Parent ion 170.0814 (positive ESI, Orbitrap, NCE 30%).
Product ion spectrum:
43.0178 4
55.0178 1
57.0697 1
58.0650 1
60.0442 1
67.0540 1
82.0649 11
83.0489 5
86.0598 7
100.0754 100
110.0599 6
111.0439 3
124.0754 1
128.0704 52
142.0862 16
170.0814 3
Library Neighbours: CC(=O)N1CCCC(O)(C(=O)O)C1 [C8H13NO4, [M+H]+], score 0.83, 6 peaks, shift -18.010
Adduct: [M+H-H2O]+
Formula: C8H13NO4
Fragments: 142.0862 C7H12NO2+, 128.0704 C6H10NO2+, 100.0754 C5H10NO+
Class: Medium-chain keto acids and derivatives
Groups: carboxylic acid, amide, ketone
Smiles: CC(=O)NC(C)C(=O)CCC(=O)O
Name: Alaremycin 2
